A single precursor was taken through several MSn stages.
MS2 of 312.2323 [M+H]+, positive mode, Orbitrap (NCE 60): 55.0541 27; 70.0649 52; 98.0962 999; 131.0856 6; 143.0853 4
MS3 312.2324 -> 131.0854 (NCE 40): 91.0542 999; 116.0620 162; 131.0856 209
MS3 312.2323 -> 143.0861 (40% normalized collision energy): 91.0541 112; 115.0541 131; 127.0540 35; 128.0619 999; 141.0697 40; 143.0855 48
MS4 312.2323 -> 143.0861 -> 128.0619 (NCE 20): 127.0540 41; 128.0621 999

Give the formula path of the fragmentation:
C21H30NO+ -(C11H19NO)-> C10H11+
C21H30NO+ -(C10H19NO)-> C11H11+ -(CH3)-> C10H8+
Which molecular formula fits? C21H29NO. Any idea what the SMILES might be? OC(CCN1CCCCC1)(c1ccccc1)C1CC2C=CC1C2. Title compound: biperiden.
